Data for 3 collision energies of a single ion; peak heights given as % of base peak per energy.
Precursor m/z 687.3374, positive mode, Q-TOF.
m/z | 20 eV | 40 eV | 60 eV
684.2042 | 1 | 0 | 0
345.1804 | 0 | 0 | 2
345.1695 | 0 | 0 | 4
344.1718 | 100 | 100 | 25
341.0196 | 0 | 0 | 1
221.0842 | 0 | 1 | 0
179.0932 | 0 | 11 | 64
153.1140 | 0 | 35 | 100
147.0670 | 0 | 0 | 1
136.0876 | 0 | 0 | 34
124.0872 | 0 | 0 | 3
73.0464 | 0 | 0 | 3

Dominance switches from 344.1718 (C17H22N5O3+) to 153.1140 (C7H13N4+) across the collision energy range.
ADDUCT	[2M+H]+
FORMULA	C17H21N5O3
SMILES	O=C(NCc1nnc2n1CCCC2)NCC1COc2ccccc2O1
NAME	1-[(2,3-dihydro-1,4-benzodioxin-2-yl)methyl]-3-({5H,6H,7H,8H-[1,2,4]triazolo[4,3-a]pyridin-3-yl}methyl)urea
